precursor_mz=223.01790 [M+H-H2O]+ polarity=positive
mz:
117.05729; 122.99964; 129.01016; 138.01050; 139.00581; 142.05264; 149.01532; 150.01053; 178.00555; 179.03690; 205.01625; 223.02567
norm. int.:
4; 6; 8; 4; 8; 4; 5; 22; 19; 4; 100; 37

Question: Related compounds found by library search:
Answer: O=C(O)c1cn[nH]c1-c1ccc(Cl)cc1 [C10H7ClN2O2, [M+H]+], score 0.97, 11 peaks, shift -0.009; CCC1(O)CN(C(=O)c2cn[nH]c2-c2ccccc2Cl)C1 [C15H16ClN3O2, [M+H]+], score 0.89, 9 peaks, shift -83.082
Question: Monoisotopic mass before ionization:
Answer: 240.0205
Question: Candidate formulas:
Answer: C8H6FN4O2P (-0.2 ppm), C7H2F2N6O2 (+1.9 ppm), C9H8N2O4S (+3.0 ppm), C7H10F2N2OS2 (+3.9 ppm); 17 CHNOPSFCl formulas within 5 ppm
Question: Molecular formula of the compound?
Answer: C9H8N2O4S
Question: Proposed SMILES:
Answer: CS(=O)(=O)c1nc(C(=O)O)c2ccccn12
Question: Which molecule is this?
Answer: 3-methanesulfonylimidazo[1,5-a]pyridine-1-carboxylic acid
Question: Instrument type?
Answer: Orbitrap ID-X
Question: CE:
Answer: stepped or merged NCE 20/30/60
